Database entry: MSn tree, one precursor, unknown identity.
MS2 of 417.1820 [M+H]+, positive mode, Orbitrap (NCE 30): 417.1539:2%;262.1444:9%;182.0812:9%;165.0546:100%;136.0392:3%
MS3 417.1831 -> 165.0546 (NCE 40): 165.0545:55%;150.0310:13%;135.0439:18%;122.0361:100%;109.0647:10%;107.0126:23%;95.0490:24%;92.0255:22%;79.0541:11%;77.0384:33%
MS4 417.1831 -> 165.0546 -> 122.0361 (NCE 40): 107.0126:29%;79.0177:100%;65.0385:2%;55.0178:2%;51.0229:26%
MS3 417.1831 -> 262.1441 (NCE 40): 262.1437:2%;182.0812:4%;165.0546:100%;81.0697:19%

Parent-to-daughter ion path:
C22H26FN2O5+ -(C13H17FN2O2)-> C9H9O3+ -(C2H3O)-> C7H6O2+
C22H26FN2O5+ -(C7H6FNO2)-> C15H20NO3+
{"formula": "C22H25FN2O5", "smiles": "c1cc(F)ccc1NC(=O)OC1CCCC(NC(=O)c2ccc(OC)cc2OC)C1"}
